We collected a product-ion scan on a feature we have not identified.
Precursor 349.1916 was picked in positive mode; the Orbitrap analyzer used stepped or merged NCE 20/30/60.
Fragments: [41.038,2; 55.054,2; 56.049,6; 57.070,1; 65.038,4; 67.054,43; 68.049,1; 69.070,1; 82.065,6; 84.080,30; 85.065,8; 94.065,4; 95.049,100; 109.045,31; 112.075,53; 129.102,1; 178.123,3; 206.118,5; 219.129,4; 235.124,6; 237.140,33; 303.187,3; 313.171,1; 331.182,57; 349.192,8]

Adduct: [M+H]+
Formula: C19H25FN2O3
Smiles: O=C(NCc1ccc(F)cc1)C1CCN(C(=O)C2(O)CCCC2)CC1
